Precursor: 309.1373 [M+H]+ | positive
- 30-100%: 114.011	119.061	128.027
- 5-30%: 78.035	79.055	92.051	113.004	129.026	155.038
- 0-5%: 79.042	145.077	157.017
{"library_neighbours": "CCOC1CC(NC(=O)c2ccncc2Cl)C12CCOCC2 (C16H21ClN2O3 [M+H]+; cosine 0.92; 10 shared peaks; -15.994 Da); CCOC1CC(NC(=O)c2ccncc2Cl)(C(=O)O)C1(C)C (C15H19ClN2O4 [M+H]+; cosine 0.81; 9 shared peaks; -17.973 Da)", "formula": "C16H21ClN2O2", "fragments": "157.017 C6H6ClN2O+, 155.038 C7H8ClN2+, 114.011 C5H5ClN+, 92.051 C6H6N+, 79.055 C6H7+, 79.042 C5H5N+, 78.035 C5H4N+", "smiles": "CCOC1CC(NC(=O)c2ccncc2Cl)C12CCCC2", "instrument": "Bruker timsTOF Pro 2", "collision_energy": "60 eV", "ccs": "180.9"}
